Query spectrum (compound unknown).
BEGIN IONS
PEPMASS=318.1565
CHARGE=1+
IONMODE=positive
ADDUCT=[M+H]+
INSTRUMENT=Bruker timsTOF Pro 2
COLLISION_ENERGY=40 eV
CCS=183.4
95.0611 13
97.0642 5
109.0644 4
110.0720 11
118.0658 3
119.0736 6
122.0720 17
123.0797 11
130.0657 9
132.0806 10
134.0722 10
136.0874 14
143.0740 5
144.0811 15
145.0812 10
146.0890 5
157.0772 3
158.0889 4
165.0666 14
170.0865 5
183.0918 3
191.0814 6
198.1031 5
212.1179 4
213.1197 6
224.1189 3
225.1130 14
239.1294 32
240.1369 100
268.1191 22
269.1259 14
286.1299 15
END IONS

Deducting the [M+H]+ adduct from the precursor gives 318.1565 - 1.0073 = 317.1492 Da.
31 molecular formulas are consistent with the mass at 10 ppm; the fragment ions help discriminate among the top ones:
C15H19N5O3 +1.4 ppm, 88%
C13H21F2N5S +2.1 ppm, 87%
C9H20N9O2P +4.6 ppm, 91%
C13H16FN9 -6.5 ppm, 91%
C15H19F4N3 -7.2 ppm, 87%
The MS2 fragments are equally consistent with C15H19N5O3 and with C13H16FN9; C15H19N5O3 is the formula (+1.4 ppm, RDBE 9).
Taking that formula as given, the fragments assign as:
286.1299 C14H16N5O2+, loss of methanol (CH4O)
269.1259 C14H15N5O+, loss of CH5O2
268.1191 C14H14N5O+, loss of CH6O2
239.1294 C14H15N4+, loss of CH5NO3
225.1130 C13H13N4+, loss of C2H7NO3
165.0666 C8H9N2O2+, loss of C7H11N3O
144.0811 C10H10N+, loss of C5H10N4O3
136.0874 C7H10N3+, loss of C8H10N2O3
122.0720 C6H8N3+, loss of C9H12N2O3
Substructure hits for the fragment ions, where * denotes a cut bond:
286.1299 *Cc1nc2n(n1)CC(Nc1ccc([N+](=O)[O-])c(C)c1)CC2
269.1259 *Cc1nc2n(n1)CC(Nc1ccc([N+](*)=O)c(C)c1)CC2
268.1191 *Cc1nc2n(n1)CC(Nc1ccc([N+](*)=O)c(C)c1)CC2
239.1294 *Cc1nc2n(n1)CC(Nc1ccc(*)c(C)c1)CC2
We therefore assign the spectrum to COCc1nc2n(n1)CC(Nc1ccc([N+](=O)[O-])c(C)c1)CC2, a compound of formula C15H19N5O3.
Stereochemistry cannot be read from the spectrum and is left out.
